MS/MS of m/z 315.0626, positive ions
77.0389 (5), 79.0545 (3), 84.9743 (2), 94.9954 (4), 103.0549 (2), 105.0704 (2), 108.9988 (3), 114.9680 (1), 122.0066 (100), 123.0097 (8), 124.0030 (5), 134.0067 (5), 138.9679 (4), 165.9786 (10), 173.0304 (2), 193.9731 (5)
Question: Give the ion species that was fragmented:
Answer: [M+H]+
Question: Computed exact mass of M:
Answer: 314.0548
Question: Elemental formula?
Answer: C16H14N2OS2
Question: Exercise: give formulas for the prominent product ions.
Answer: 193.9731 C8H4NOS2+, 165.9786 C7H4NS2+, 77.0389 C6H5+
Question: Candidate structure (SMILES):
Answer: Cc1ccc(C)c(NC(=O)c2csc(-c3cccs3)n2)c1
Question: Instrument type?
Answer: Bruker timsTOF Pro 2
Question: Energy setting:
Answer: 60 eV
Question: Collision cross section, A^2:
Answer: 173.2
